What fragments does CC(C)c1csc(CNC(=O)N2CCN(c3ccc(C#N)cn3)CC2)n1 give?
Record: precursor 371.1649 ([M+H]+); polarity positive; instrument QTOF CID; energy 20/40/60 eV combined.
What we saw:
- tall (30-100%): 183.0596 [C8H11N2OS+],140.0537 [C7H10NS+]
- medium (5-30%): 189.1144 [C10H13N4+],146.0720 [C8H8N3+],99.0270,85.0109,371.1657 [C18H23N6OS+],79.0545,185.0567
- short (0-5%): 172.0872 [C10H10N3+],142.0503,100.0343
